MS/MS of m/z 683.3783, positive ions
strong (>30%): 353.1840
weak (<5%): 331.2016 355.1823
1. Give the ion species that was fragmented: [2M+Na]+
2. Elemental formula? C19H26N2O3
3. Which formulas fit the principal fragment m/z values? 353.1840 C19H26N2NaO3+
4. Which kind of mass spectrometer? Bruker timsTOF Pro 2
5. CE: stepped 20/40/60 eV
6. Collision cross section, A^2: 248.8
